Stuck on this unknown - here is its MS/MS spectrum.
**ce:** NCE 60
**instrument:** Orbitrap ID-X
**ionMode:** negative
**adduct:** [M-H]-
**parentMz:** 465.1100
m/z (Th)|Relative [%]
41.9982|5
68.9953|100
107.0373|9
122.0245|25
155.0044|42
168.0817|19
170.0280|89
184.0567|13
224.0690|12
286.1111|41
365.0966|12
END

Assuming [M-H]-, subtracting the adduct gives 465.1100 + 1.0073 = 466.1173 Da for the neutral.
Of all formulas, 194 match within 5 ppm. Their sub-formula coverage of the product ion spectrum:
C22H21F3N2O4S -0.3 ppm, 100%
C13H23F4N6O4PS -0.5 ppm, 91%
C12H19F5N8O4S +0.6 ppm, 88%
C20H15F5N6O2 -0.8 ppm, 89%
C14H23ClF4N6O3S -0.9 ppm, 88%
The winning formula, C22H21F3N2O4S, shows a -0.3 ppm deviation and RDBE 12.
Fragment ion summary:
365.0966 C20H17N2O3S-, loss of C2H3F3O
224.0690 C12H9F3N-, loss of C10H11NO4S
170.0280 C7H8NO2S-, loss of C15H12F3NO2
168.0817 C12H10N-, loss of C10H10F3NO4S
155.0044 C6H5NO2S-, loss of C16H15F3NO2
68.9953 CF3-, loss of C21H20N2O4S
41.9982 CNO-, loss of C21H20F3NO3S; cyanate
Cleaved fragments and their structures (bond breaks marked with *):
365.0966 *Cn1cc(C(=O)Nc2ccc(S(C)(=O)=O)cc2)c(C)c1-c1ccccc1*
224.0690 *c1cn(*)c(-c2ccccc2C(F)(F)F)c1C
170.0280 *Nc1ccc(S(C)(=O)=O)cc1
155.0044 *Nc1ccc(S(*)(=O)=O)cc1
On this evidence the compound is Esaxerenone (C22H21F3N2O4S), SMILES Cc1c(C(=O)Nc2ccc(S(C)(=O)=O)cc2)cn(CCO)c1-c1ccccc1C(F)(F)F.
Which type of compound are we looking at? Benzene and substituted derivatives / Anilides
